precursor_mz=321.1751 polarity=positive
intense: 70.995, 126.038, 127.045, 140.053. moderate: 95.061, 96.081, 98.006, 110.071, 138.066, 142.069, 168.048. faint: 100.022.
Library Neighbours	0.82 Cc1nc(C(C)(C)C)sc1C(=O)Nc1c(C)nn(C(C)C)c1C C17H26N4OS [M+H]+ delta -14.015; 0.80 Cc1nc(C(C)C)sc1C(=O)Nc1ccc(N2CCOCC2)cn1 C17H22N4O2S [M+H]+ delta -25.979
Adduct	[M+H]+
Neutral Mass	320.1671
Formula	C16H24N4OS
Fragments	168.048 C8H10NOS+, 142.069 C7H12NS+, 140.053 C7H10NS+, 138.066 C6H8N3O+, 127.045 C6H9NS+, 126.038 C6H8NS+, 110.071 C5H8N3+, 98.006 C4H4NS+
Rdbe	7
Groups	amide; pyrazole; thiazole
Smiles	Cc1nc(C(C)C)sc1C(=O)Nc1c(C)nn(C(C)C)c1C
Instrument	Bruker timsTOF Pro 2
Collision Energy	60 eV
Ccs	188.8
